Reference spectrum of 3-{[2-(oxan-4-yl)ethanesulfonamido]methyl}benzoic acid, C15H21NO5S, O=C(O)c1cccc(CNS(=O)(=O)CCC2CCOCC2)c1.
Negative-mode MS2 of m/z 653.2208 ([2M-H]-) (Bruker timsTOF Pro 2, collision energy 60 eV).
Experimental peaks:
strong (>30%): 170.0280 177.0591 192.0699 282.1175 326.1068
weak (<5%): 64.9699 79.9814 150.0558 152.0182
